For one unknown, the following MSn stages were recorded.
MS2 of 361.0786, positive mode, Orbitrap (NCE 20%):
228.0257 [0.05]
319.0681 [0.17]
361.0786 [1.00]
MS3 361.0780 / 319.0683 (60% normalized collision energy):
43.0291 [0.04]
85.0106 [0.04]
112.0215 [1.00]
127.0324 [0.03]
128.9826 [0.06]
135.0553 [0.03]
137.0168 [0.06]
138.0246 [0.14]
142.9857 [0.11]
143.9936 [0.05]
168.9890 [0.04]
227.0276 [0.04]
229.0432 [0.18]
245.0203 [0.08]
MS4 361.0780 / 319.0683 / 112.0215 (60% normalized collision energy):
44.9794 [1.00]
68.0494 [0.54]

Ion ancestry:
C16H17N4O2S2+, minus C2H2O gives C14H15N4OS2+
1. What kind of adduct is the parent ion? [M+H]+
2. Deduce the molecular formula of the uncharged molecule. C16H16N4O2S2
3. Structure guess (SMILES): COc1ccccc1Nc1nc(-c2sc(NC(C)=O)nc2C)cs1
